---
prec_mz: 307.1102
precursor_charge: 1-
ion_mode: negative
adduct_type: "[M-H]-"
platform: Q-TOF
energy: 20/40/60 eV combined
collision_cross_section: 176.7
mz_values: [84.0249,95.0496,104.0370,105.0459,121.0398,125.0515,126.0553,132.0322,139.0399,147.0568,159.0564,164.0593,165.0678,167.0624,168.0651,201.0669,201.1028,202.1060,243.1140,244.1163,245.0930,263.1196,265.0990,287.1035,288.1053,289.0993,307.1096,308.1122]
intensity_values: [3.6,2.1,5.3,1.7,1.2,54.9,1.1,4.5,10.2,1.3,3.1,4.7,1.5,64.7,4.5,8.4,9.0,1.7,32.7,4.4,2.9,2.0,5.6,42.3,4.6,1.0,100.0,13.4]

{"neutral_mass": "308.1172", "precursor_ion": "C15H16FN2O4-", "fragments": "287.1035 C15H15N2O4-; 265.0990 C13H14FN2O3-; 243.1140 C14H15N2O2-; 201.1028 C12H13N2O-; 201.0669 C11H9N2O2-; 167.0624 C8H8FN2O-; 139.0399 C7H7O3-; 125.0515 C6H6FN2-", "neutral_losses": "FH (hydrogen fluoride) to 287.1035, C2H2O (ketene) to 265.0990", "formula": "C15H17FN2O4", "rdbe": "8", "groups": "carboxylic acid, amide, benzene ring, aryl fluoride", "smiles": "CC(=O)Nc1ccc(F)c(NC(=O)C2CCC(C(=O)O)C2)c1"}
